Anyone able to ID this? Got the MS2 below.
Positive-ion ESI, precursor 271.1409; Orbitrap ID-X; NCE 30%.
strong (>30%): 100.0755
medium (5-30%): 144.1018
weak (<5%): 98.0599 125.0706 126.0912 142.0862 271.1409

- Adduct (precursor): [M+H]+
- Major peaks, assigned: 144.1018 C7H14NO2+; 100.0755 C5H10NO+; 98.0599 C5H8NO+
- Which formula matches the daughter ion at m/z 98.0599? C5H8NO+
- Anyone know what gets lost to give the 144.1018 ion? C4H5N3O2
- Elemental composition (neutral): C11H18N4O4
- Which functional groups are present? alcohol, tertiary amine, nitro, morpholine, imidazole
- SMILES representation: Cc1ncc([N+](=O)[O-])n1CC(O)CN1CCOCC1
- What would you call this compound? Morinidazole (R enantiomer)
